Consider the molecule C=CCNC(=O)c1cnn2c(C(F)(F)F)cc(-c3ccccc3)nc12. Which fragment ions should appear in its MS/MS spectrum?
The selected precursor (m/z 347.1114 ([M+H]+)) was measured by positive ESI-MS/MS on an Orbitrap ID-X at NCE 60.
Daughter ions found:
over 30%: 146.0599; 178.0462; 242.0524 [C13H6F2N3+]; 280.0692; 308.0640
5 to 30%: 128.0494; 158.0399; 183.0416; 193.0633 [C12H7N3+]; 215.0415; 288.0580; 290.0535 [C14H7F3N3O+]
